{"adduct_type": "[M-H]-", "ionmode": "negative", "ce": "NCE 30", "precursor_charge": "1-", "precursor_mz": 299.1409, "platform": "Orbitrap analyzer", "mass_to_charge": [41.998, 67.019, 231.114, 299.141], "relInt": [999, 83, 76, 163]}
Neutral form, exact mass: 300.1474. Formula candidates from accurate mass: C10H26ClN4O2P (0.0 ppm), C10H20N8OS (+0.3 ppm), C17H20N2O3 (+2.6 ppm), C16H25ClO3 (-3.5 ppm), C14H24ClF3O (+4.7 ppm); 14 CHNOPSFCl formulas within 5 ppm. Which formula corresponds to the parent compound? C17H20N2O3. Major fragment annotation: 231.114 C13H15N2O2-, 67.019 C4H3O-, 41.998 CNO-. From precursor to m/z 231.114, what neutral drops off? C4H4O. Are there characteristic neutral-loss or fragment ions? 41.998 = cyanate. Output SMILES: Cc1ccc(C(=O)NCCCNC(=O)c2ccco2)cc1C.
